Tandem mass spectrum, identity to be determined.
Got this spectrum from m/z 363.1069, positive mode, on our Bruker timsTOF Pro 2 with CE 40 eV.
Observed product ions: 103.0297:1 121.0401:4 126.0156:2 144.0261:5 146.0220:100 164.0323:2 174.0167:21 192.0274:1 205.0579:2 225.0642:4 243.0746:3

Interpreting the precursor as [M+H]+ gives M = 363.1069 - 1.0073, i.e. 362.0996 Da.
Mass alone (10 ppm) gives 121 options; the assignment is C17H13F3N4O2, error +1.6 ppm, RDBE 12.
Which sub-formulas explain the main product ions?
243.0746 C11H10F3N2O+, loss of C6H4N2O
225.0642 C11H8F3N2+, loss of C6H6N2O2
174.0167 C7H3F3NO+, loss of C10H11N3O
146.0220 C6H3F3N+, loss of C11H11N3O2
121.0401 C6H5N2O+, loss of C11H9F3N2O
Here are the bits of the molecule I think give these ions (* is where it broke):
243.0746 *C1CCN(C(=O)c2cccc(C(F)(F)F)n2)C1
174.0167 *C(=O)c1cccc(C(F)(F)F)n1
146.0220 *c1cccc(C(F)(F)F)n1
121.0401 *Oc1ccc(C#N)cn1
In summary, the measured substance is N#Cc1ccc(OC2CCN(C(=O)c3cccc(C(F)(F)F)n3)C2)nc1, of composition C17H13F3N4O2.
